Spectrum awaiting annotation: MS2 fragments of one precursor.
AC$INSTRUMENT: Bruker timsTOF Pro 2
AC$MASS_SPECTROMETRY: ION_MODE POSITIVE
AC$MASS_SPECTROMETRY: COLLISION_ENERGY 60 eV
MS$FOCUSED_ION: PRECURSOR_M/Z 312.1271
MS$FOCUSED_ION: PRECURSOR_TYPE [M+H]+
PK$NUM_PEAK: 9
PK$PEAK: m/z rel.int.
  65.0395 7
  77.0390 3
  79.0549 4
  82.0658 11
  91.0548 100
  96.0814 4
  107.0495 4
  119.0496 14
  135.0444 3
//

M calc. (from [M+H]+): 312.1271 - 1.0073 = 311.1198 Da
Mass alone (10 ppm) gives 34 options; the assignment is C15H21NO4S, error +2.2 ppm, RDBE 6.
Observed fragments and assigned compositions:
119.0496 C8H7O+, loss of C7H15NO3S
107.0495 C7H7O+, loss of C8H15NO3S
96.0814 C6H10N+, loss of C9H12O4S
91.0548 C7H7+, loss of C8H15NO4S; benzyl/tropylium
82.0658 C5H8N+, loss of C10H14O4S
79.0549 C6H7+, loss of C9H15NO4S
65.0395 C5H5+, loss of C10H17NO4S
Putative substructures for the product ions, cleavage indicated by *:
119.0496 *c1cccc2c1OCC2
This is 1-(2,3-dihydro-1-benzofuran-7-sulfonyl)-4-ethylpiperidin-4-ol (C15H21NO4S): CCC1(O)CCN(S(=O)(=O)c2cccc3c2OCC3)CC1
